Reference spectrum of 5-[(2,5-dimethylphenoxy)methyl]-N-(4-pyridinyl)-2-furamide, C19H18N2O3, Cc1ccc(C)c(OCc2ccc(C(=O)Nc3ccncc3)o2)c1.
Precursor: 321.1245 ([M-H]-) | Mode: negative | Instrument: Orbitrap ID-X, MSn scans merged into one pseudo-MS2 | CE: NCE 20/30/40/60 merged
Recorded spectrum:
321.124  13 <C19H17N2O3->
278.106  7 <C17H14N2O2->
201.092  24 <C13H13O2->
200.059  100 <C11H8N2O2->
199.051  21 <C11H7N2O2->
171.056  18 <C10H7N2O->
157.066  14 <C11H9O->
143.061  25 <C9H7N2->
